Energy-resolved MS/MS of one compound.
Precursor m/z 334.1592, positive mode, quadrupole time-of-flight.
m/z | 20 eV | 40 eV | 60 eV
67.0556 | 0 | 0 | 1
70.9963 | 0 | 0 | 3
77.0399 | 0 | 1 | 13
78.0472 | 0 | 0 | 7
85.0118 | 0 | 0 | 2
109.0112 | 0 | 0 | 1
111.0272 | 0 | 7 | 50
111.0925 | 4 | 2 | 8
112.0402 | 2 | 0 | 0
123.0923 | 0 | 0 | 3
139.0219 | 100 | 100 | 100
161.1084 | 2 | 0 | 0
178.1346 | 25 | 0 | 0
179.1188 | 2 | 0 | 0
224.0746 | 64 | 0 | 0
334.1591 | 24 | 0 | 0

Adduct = [M+H]+
Fragments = 224.0746 C11H14NO2S+, 178.1346 C10H16N3+, 139.0219 C7H7OS+, 111.0272 C6H7S+
Formula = C17H23N3O2S
Smiles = Cc1cc(C(=O)NC2CCOC2c2c(C)nn(C)c2C)c(C)s1
